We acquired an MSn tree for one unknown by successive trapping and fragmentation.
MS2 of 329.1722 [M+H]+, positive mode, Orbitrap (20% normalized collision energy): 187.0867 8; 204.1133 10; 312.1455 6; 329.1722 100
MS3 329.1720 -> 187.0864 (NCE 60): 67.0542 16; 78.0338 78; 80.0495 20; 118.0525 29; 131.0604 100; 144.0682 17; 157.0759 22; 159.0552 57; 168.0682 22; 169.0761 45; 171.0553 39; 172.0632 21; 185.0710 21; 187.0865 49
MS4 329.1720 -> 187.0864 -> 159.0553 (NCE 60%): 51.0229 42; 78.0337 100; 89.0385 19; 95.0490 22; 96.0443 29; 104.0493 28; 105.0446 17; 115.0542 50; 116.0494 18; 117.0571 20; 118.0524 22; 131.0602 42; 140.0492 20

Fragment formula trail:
C16H21N6O2+ -(C5H10N4O)-> C11H11N2O+ -(C2H4)-> C9H7N2O+
What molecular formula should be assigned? C16H20N6O2. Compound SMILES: CNC(=O)c1ccn(C2CCCN(c3ccncc3C(N)=O)C2)n1.
